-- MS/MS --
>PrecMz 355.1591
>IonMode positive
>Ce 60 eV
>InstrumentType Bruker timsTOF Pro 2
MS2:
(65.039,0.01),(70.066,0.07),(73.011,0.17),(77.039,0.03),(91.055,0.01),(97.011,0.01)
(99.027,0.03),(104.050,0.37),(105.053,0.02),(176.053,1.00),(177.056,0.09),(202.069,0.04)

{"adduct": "[M+H]+", "neutral_mass": "354.1514", "candidate_formulas": "C19H22N4OS (+1.1 ppm), C16H23FN4O2S (-2.1 ppm), C9H20F2N10OS (+2.2 ppm), C19H19FN4O2 (+7.4 ppm); 66 CHNOPSFCl formulas within 10 ppm", "formula": "C19H22N4OS", "smiles": "Cc1nc(-c2ccccc2)sc1C(C)N(C)Cc1nc(C2CC2)no1"}
